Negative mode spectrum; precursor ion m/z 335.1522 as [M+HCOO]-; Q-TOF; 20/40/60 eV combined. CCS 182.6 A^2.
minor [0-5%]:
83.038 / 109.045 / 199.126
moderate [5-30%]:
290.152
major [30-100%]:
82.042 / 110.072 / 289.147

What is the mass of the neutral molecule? 290.1543
What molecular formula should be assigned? C15H19FN4O
Key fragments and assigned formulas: 289.147 C15H18FN4O-; 110.072 C5H8N3-
Unsaturation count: 8
Which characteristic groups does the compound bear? urea, benzene ring, pyrazole, aryl fluoride
Structure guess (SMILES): CCn1nccc1NC(=O)NC(C)c1ccc(C)c(F)c1
